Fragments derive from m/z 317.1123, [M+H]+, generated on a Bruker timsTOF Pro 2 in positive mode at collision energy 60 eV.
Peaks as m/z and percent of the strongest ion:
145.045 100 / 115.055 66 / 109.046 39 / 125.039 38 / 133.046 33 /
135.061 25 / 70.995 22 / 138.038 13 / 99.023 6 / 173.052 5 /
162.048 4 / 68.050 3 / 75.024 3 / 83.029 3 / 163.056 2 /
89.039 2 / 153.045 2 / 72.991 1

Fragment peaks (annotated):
162.048 C10H7FO+; 145.045 C10H6F+; 135.061 C9H8F+; 133.046 C9H6F+; 109.046 C7H6F+; 99.023 C8H3+; 68.050 C4H6N+
m/z 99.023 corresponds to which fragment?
C8H3+
Fingerprint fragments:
109.046 = fluorobenzyl
What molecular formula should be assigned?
C17H17FN2OS
Unsaturation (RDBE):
10
Can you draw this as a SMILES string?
O=C(NCc1csc(C2CC2)n1)C1CC1c1ccc(F)cc1
